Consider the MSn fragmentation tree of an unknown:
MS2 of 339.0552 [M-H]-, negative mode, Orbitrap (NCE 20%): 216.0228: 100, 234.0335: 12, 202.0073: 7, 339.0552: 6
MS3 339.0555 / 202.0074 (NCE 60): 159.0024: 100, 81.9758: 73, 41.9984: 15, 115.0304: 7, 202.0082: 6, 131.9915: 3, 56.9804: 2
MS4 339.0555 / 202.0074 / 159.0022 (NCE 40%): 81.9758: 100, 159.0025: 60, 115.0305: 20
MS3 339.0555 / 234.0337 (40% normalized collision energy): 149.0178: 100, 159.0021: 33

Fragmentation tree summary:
C16H11N4O3S-, minus C7H7NO2 gives C9H4N3OS-, minus CHNO gives C8H3N2S-
Question: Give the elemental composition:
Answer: C16H12N4O3S
Question: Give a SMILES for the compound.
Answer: c1nc2c(sc3ncccc32)c(=O)n1CC(=O)NCc1ccco1
Question: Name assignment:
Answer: N-(2-furylmethyl)-2-(4-oxopyrido[3',2':4,5]thieno[3,2-d]pyrimidin-3(4H)-yl)acetamide
